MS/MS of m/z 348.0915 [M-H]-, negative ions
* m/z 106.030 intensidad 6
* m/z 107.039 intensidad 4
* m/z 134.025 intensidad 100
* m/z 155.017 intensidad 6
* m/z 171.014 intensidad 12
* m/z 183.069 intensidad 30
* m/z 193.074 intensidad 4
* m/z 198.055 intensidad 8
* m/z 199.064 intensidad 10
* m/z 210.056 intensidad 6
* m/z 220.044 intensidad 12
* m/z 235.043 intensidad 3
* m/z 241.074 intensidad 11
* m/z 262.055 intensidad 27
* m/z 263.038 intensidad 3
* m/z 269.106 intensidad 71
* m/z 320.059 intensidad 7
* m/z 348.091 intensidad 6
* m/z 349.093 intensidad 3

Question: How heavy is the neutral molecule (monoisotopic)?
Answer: 349.0984
Question: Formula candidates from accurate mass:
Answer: C17H19NO5S (+1.1 ppm), C12H20ClN5O3S (+3.5 ppm), C13H10F3N9 (-6.7 ppm); 85 CHNOPSFCl formulas within 10 ppm
Question: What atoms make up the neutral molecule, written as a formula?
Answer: C17H19NO5S
Question: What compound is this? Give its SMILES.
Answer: CCOCC(=O)Nc1ccc(Oc2ccc(S(C)(=O)=O)cc2)cc1
Question: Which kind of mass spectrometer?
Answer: Bruker timsTOF Pro 2
Question: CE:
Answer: 40 eV
Question: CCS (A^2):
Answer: 194.6
